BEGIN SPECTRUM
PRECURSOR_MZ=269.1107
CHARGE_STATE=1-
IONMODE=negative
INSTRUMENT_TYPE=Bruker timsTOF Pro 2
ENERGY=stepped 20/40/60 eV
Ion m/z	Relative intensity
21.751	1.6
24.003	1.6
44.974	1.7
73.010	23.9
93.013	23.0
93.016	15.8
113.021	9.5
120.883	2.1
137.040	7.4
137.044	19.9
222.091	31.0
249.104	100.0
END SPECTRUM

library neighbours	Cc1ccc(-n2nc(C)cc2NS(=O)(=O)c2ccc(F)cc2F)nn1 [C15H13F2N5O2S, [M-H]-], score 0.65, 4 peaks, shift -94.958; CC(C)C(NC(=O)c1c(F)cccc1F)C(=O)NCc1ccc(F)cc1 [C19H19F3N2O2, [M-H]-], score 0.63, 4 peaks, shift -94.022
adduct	[M-H]-
candidate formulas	C13H16F2N2O2 (0.0 ppm), C18H19Cl (+1.7 ppm), C14H20FO2P (-1.9 ppm), C15H20ClFO (-2.6 ppm); 22 CHNOPSFCl formulas within 10 ppm
formula	C13H16F2N2O2
neutral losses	FH (hydrogen fluoride) to 249.104
smiles	CC(NC(=O)C1CC(O)CN1)c1ccc(F)cc1F
